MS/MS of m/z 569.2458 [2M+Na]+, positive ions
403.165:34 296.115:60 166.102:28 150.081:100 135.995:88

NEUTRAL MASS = 273.1277
FORMULA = C15H16FN3O
GROUPS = amide, benzene ring, pyrazole, aryl fluoride
SMILES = [nH]1nccc1CC(=O)NC1CC1(C)c1ccc(F)cc1
NAME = N-[2-(4-fluorophenyl)-2-methylcyclopropyl]-2-(1H-pyrazol-5-yl)acetamide
INSTRUMENT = Bruker timsTOF Pro 2
COLLISION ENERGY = 60 eV
CCS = 229.5
